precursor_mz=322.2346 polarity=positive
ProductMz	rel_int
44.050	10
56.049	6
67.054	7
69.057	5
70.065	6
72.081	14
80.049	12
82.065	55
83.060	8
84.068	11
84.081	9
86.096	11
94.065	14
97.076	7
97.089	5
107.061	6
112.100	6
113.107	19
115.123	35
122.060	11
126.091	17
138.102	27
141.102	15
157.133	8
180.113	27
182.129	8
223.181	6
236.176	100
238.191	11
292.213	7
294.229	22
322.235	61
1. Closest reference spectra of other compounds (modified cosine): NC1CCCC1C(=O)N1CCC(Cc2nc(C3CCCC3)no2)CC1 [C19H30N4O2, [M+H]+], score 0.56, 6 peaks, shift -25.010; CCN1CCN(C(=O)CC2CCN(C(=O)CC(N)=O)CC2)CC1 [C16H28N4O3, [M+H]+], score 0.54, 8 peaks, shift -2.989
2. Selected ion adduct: [M+H]+
3. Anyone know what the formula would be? C15H27N7O
4. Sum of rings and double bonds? 6
5. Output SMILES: CCN1CCN(C(=O)CC2CCN(c3nnnn3C)CC2)CC1
6. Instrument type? Orbitrap ID-X, MSn scans merged into one pseudo-MS2
7. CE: NCE 20/30/40/60 merged
